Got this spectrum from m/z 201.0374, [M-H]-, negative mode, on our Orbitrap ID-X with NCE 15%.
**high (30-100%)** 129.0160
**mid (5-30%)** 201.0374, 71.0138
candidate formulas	C9H8F2O3 (+2.6 ppm), C12H10OS (-2.8 ppm), C6H9F3O4 (-3.1 ppm), C4H12ClFN4S (-4.2 ppm), C5H7FN6S (+4.9 ppm); 7 CHNOPSFCl formulas within 5 ppm
formula	C9H8F2O3
fragments	129.0160 C6H3F2O-; 71.0138 C3H3O2-
smiles	O=C(O)C(C)Oc1ccc(F)c(F)c1
name	2-(3,4-difluorophenoxy)propanoic acid
